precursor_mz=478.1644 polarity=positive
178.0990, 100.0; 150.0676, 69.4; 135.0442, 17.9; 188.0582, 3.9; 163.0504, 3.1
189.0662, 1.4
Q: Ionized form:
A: [M+NH4]+
Q: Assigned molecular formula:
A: C22H24N2O7S
Q: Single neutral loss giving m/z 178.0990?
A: C11H14N3O5S
Q: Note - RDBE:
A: 12
Q: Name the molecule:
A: Apremilast
Q: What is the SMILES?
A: CCOc1cc(C(CS(C)(=O)=O)N2C(=O)c3cccc(NC(C)=O)c3C2=O)ccc1OC
Q: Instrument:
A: Orbitrap ID-X
Q: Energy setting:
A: NCE 60%
